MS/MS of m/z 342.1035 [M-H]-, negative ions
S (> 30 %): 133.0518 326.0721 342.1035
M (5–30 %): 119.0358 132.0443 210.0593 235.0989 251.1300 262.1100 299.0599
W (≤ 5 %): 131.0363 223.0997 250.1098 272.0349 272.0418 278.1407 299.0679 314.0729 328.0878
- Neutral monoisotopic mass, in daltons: 343.1103
- Which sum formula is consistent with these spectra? C16H17N5O2S
- Formula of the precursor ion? C16H16N5O2S-
- Which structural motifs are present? aniline nitrogen, sulfonamide, benzene ring, pyridine
- Report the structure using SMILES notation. CN1CCCc2ccc(S(=O)(=O)Nc3ccc4nncn4c3)cc21
- Instrument: Bruker timsTOF Pro 2
- CE: 40 eV
- Collision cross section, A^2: 182.3
